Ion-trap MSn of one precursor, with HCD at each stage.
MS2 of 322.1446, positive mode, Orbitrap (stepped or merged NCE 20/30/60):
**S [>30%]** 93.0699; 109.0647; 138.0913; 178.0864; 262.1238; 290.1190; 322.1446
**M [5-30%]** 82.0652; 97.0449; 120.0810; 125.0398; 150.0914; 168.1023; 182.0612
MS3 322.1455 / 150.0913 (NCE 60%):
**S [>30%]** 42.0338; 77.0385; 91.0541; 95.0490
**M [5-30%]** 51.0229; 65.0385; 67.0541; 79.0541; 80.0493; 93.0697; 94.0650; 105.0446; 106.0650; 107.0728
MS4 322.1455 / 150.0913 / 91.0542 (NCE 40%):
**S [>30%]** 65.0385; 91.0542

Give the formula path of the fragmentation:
C17H21FNO4+, minus C8H9FO3 gives C9H12NO+, minus C2H5NO gives C7H7+
Adduct	[M+H]+
Formula	C17H20FNO4
Smiles	COC(=O)C1CC12CCN(C(=O)COc1ccc(F)cc1)CC2
